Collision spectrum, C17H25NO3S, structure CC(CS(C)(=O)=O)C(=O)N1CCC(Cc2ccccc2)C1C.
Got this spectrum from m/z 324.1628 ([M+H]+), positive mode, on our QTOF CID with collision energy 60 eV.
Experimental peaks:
65.039 (2.2%) [C5H5+]
69.035 (6.4%) [C4H5O+]
79.055 (2.7%) [C6H7+]
91.055 (100.0%) [C7H7+]
105.071 (8.0%) [C8H9+]
115.055 (24.1%) [C9H7+]
117.070 (36.6%) [C9H9+]
129.071 (3.3%) [C10H9+]
131.086 (3.3%) [C10H11+]
